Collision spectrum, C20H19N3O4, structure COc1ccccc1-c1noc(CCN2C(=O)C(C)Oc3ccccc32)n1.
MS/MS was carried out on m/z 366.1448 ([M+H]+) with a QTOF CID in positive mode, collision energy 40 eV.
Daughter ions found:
120.0455   22 <C7H6NO+>, 122.0609   2 <C7H8NO+>, 131.0501   2 <C9H7O+>, 148.0765   100 <C9H10NO+>, 164.0715   6 <C9H10NO2+>, 176.0715   13 <C10H10NO2+>
CCS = 182.1
